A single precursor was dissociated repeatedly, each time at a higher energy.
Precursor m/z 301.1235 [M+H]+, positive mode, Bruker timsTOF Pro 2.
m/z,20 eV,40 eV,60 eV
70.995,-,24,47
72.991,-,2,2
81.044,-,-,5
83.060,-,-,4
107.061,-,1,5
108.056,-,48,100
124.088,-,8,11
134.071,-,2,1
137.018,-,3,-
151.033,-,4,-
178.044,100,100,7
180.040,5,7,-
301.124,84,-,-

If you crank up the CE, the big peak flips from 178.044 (C8H8N3S+) to 108.056 (C5H6N3+).
1. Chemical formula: C14H16N6S
2. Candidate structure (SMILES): Cc1cc(NCc2csc(-c3ccn(C)n3)n2)nc(C)n1
3. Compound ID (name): 2,6-dimethyl-N-{[2-(1-methyl-1H-pyrazol-3-yl)-1,3-thiazol-4-yl]methyl}pyrimidin-4-amine
